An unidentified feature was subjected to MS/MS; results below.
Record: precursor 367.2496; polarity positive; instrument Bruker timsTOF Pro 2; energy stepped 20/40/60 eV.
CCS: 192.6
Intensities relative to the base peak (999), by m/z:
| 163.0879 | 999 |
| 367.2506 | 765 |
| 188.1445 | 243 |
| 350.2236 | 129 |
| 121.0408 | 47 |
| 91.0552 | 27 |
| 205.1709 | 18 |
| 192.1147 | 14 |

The [M+H]+ assignment implies a neutral mass of 367.2496 - 1.0073 = 366.2423 Da.
27 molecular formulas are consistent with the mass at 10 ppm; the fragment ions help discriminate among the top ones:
C22H30N4O +1.0 ppm, 100%
C19H31FN4O2 -2.1 ppm, 100%
C20H35N2O2P -3.5 ppm, 100%
Result: C22H30N4O (+1.0 ppm, RDBE 10). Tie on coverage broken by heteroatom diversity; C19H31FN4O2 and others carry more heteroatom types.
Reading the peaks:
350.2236 C22H28N3O+, loss of ammonia (H3N)
188.1445 C13H18N+, loss of C9H13N3O
163.0879 C9H11N2O+, loss of C13H20N2
121.0408 C6H5N2O+, loss of C16H26N2
Bond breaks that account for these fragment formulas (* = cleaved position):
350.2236 *CC(c1ccccc1)C1CCN(C(=O)c2[nH]nc3c2CC(C)CC3)CC1
163.0879 *C(=O)c1[nH]nc2c1CC(C)CC2
Identity: 2-[1-(5-methyl-4,5,6,7-tetrahydro-2H-indazole-3-carbonyl)piperidin-4-yl]-2-phenylethan-1-amine, C22H30N4O, structure CC1CCc2n[nH]c(C(=O)N3CCC(C(CN)c4ccccc4)CC3)c2C1.
Why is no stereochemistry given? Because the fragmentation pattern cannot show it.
